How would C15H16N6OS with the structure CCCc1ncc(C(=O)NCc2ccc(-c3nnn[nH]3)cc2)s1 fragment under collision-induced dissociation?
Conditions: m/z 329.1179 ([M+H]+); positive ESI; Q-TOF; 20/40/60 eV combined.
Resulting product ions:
301.113 ... 100
183.056 ... 53
99.014 ... 43
131.061 ... 39
128.053 ... 36
171.059 ... 21
155.061 ... 16
257.062 ... 15
126.038 ... 15
216.036 ... 15
329.118 ... 8
154.033 ... 7
CCS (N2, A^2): 191.3
